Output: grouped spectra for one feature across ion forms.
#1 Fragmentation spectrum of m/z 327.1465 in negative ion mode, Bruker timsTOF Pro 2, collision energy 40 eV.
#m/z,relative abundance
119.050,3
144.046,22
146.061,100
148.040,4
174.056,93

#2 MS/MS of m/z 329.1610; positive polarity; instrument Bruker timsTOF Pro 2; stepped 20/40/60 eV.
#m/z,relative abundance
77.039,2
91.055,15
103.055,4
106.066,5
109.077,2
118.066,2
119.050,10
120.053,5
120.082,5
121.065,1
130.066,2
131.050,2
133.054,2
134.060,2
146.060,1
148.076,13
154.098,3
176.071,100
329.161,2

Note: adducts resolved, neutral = 328.1538 from 327.1465 as [M-H]-, 328.1537 from 329.1610 as [M+H]+.
{"formula": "C17H20N4O3", "fragments": "from the [M+H]+ precursor, 176.071 C10H10NO2+; 148.076 C9H10NO+; 120.082 C8H10N+; 119.050 C8H7O+; 91.055 C7H7+", "smiles": "Cc1cc(C)n(CC(=O)NC(C)c2ccc3c(c2)NC(=O)CO3)n1"}
